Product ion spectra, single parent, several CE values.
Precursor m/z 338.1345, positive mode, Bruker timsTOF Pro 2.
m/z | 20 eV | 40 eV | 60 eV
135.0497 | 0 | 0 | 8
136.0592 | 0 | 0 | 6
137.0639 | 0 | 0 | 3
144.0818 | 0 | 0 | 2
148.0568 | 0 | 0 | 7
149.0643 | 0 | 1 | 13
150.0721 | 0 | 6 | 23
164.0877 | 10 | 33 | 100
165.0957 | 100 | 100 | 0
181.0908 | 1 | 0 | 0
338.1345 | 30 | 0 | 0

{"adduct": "[M+H]+", "fragments": "164.0877 C10H11FN+; 150.0721 C9H9FN+", "formula": "C16H20FN3O2S", "smiles": "CC(C)n1cnc(S(=O)(=O)N2CCCc3c(F)ccc(C)c32)c1", "name": "5-fluoro-8-methyl-1-{[1-(propan-2-yl)-1H-imidazol-4-yl]sulfonyl}-1,2,3,4-tetrahydroquinoline"}
